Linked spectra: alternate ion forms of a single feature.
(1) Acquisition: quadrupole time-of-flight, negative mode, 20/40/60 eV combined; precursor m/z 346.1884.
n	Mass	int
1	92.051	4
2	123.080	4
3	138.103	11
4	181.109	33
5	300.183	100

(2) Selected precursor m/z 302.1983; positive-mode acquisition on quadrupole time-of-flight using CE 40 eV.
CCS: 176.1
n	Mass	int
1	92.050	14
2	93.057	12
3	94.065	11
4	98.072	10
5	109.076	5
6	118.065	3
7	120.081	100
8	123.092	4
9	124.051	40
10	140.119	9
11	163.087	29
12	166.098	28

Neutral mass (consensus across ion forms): 301.1902 from 346.1884 as [M+HCOO]-, 301.1910 from 302.1983 as [M+H]+
Based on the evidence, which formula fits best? C16H23N5O
Product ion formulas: from the [M+HCOO]- precursor, 300.183 C16H22N5O-, 181.109 C8H13N4O-, 138.103 C7H12N3-, 92.051 C6H6N-
Best-matching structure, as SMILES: CC(Cc1cccnc1)NC(=O)Nc1cn(C)nc1C(C)C
